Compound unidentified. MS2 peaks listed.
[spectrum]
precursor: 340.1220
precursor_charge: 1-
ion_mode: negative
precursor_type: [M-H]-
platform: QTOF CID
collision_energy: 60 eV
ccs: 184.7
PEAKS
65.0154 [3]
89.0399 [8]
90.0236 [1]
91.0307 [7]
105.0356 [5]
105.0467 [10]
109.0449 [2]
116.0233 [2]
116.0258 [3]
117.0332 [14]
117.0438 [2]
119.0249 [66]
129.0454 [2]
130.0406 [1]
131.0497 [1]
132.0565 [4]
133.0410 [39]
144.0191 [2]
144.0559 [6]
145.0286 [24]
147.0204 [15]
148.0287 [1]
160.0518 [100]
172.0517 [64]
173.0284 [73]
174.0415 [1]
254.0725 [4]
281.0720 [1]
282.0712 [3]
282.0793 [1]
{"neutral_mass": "341.1288", "precursor_ion": "C17H15FN5O2-", "fragments": "172.0517 C9H6N3O-; 160.0518 C8H6N3O-; 117.0332 C8H5O-", "formula": "C17H16FN5O2", "name": "3-fluoro-N-[4-methoxy-3-(5-methyl-1H-1,2,3,4-tetrazol-1-yl)phenyl]-4-methylbenzamide", "smiles": "COc1ccc(NC(=O)c2ccc(C)c(F)c2)cc1-n1nnnc1C"}
